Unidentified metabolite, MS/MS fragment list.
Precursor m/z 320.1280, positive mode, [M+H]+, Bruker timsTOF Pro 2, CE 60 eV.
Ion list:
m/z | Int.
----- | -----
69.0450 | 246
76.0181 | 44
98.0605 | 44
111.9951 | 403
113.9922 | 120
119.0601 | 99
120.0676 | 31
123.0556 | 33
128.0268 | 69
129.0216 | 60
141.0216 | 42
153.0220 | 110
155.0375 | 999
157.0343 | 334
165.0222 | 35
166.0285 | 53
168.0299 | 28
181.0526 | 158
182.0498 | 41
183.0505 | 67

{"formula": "C15H18ClN5O", "smiles": "O=C(CCn1cccn1)N1CCN(c2ccc(Cl)cn2)CC1"}
